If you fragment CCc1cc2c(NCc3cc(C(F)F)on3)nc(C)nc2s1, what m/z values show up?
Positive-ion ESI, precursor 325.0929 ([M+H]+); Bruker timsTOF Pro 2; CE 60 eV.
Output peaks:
206.075 305 C10H12N3S+
191.052 143
179.056 109
178.054 213
177.049 113
165.048 143 C8H9N2S+
163.033 894 C8H7N2S+
151.033 656 C7H7N2S+
150.025 999 C7H6N2S+
149.018 62
138.028 106
137.017 608
136.022 86
122.006 89
